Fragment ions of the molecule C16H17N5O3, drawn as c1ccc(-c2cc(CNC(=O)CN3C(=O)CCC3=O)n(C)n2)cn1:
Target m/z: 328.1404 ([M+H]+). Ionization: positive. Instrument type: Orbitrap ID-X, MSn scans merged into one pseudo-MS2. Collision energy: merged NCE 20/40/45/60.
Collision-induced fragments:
78.034  8 / 102.046  11 / 128.049  7 / 129.057  11 / 145.076  7 / 160.087  8 / 172.087  100 / 328.141  64
